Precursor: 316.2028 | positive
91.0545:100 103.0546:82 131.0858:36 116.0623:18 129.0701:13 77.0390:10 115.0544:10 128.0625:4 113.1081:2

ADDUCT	[M+H]+
NEUTRAL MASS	315.1947
CANDIDATE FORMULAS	C13H28F3N3S (-0.3 ppm), C11H25N9S (+0.5 ppm), C15H26FN3O3 (-0.9 ppm), C18H25N3O2 (+2.7 ppm), C13H23F2N7 (-8.8 ppm); 18 CHNOPSFCl formulas within 10 ppm
FORMULA	C18H25N3O2
PRECURSOR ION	C18H26N3O2+
DIAGNOSTIC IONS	77.0390 = phenyl
SMILES	NC(=O)CN1CCCN(C(=O)C2(c3ccccc3)CCC2)CC1
INSTRUMENT	Bruker timsTOF Pro 2
COLLISION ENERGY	60 eV
CCS	172.5
